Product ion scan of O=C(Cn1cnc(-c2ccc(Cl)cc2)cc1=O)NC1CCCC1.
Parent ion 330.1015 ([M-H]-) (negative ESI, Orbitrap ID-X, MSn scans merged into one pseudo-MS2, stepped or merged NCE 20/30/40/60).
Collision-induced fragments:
s > 30 %: [41.9983 [CNO-],219.0327 [C11H8ClN2O-]]
m 5–30 %: [237.0427]
w ≤ 5 %: [176.0270,177.0223 [C9H6ClN2-],192.0218,330.0992]
